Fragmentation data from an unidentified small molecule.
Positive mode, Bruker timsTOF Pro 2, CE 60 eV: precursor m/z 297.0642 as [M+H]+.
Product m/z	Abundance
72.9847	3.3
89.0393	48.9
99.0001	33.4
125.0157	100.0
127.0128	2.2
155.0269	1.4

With [M+H]+ as the ion type, we get M = 297.0642 - 1.0073 = 296.0569.
59 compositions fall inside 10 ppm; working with C13H13ClN2O4 (+1.8 ppm; RDBE 8).
Taking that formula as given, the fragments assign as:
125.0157 C7H6Cl+, loss of C6H8N2O4; chlorobenzyl
99.0001 C5H4Cl+, loss of C8H10N2O4
89.0393 C7H5+, loss of C6H9ClN2O4
Bond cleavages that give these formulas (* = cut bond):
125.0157 *Cc1ccc(Cl)cc1*
Annotation: o1c(C(=O)NCc2ccc(Cl)cc2OC)cc(=O)n1C, C13H13ClN2O4
